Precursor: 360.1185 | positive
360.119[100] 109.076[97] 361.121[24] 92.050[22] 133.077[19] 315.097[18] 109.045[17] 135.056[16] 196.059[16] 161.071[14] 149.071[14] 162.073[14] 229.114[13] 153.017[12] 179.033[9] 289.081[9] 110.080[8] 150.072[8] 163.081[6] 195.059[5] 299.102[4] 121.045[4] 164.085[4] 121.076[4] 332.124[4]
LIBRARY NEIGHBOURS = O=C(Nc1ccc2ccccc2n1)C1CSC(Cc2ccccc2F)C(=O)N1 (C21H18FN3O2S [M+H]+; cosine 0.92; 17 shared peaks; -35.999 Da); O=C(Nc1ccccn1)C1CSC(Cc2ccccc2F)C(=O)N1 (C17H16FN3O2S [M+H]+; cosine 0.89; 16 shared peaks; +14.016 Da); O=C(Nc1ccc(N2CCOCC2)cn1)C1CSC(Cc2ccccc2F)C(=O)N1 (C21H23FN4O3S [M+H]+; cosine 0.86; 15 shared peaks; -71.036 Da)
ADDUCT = [M+H]+
FORMULA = C18H18FN3O2S
FRAGMENTS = 315.097 C17H16FN2OS+, 133.077 C8H9N2+, 109.076 C6H9N2+, 109.045 C7H6F+, 92.050 C6H6N+
SMILES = Cc1ccc(NC(=O)C2CSC(Cc3ccccc3F)C(=O)N2)nc1
INSTRUMENT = Bruker timsTOF Pro 2
COLLISION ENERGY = stepped 20/40/60 eV
CCS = 186.3
